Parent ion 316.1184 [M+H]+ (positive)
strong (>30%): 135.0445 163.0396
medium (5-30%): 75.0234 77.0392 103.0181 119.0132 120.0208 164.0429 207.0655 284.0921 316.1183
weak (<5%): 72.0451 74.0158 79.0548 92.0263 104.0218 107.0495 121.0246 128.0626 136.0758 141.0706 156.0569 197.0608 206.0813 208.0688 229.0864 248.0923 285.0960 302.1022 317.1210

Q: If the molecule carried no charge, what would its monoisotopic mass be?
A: 315.1107
Q: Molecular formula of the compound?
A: C17H17NO5
Q: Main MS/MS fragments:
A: 284.0921 C16H14NO4+; 207.0655 C11H11O4+; 163.0396 C9H7O3+; 135.0445 C8H7O2+; 120.0208 C7H4O2+; 119.0132 C7H3O2+; 103.0181 C7H3O+; 75.0234 C6H3+
Q: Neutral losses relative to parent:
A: CH4O (methanol) to 284.0921
Q: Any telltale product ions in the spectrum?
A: 77.0392 = phenyl
Q: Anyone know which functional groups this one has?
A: ester; amide; methoxy; benzene ring; morpholine; furan
Q: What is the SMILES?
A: COC(=O)c1cccc(C(=O)N2CCOC(c3ccco3)C2)c1
Q: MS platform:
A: Bruker timsTOF Pro 2
Q: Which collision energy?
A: stepped 20/40/60 eV
Q: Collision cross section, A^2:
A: 172.3
